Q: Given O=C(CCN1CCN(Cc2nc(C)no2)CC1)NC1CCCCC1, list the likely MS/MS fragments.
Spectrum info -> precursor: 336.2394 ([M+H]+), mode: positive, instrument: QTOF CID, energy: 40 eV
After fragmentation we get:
INTENSE: [98.084 [C5H10N2+] 111.092 [C6H11N2+] 195.125 [C9H15N4O+]]
MODERATE: [97.076 [C5H9N2+] 127.124 [C7H15N2+] 152.082 [C7H10N3O+] 154.098 [C7H12N3O+]]
FAINT: [70.065 [C4H8N+] 82.066 [C5H8N+] 83.061 [C4H7N2+] 84.081 [C5H10N+] 126.103 [C6H12N3+] 153.103 [C8H13N2O+]]
Ion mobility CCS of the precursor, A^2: 192.8
